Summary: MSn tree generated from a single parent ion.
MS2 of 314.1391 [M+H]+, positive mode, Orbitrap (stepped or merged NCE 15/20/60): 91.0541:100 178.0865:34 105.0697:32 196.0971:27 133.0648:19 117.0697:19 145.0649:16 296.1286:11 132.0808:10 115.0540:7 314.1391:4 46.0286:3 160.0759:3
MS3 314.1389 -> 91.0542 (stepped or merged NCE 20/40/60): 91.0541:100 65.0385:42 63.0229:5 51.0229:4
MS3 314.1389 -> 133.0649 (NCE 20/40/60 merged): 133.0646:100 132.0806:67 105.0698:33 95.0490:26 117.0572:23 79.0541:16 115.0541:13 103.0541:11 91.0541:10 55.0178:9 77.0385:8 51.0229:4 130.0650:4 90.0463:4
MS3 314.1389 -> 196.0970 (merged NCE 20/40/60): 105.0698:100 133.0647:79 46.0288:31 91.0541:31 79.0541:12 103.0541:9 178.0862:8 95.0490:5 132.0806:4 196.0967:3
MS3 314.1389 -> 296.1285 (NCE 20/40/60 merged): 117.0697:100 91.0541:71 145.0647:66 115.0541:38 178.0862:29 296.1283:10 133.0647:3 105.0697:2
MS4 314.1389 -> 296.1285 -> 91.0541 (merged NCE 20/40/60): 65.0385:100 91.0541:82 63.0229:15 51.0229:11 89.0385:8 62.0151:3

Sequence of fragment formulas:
C18H20NO4+ -(C11H13NO4)-> C7H7+
C18H20NO4+ -(C9H11NO3)-> C9H9O+
C18H20NO4+ -(C8H6O)-> C10H14NO3+
C18H20NO4+ -(H2O)-> C18H18NO3+ -(C11H11NO3)-> C7H7+
1. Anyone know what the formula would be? C18H19NO4
2. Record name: CPA inhibitor
3. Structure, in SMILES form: O=C(O)C(Cc1ccccc1)CN(O)C(=O)Cc1ccccc1
